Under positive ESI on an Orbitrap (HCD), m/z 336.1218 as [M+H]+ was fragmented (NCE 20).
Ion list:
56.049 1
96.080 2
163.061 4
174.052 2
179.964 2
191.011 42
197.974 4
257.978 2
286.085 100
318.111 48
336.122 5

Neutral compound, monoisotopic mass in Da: 335.1145
Molecular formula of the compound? C15H17F4NO3
IHD? 6
Deduced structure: COCC1(O)CCN(C(=O)c2cc(C(F)(F)F)ccc2F)CC1
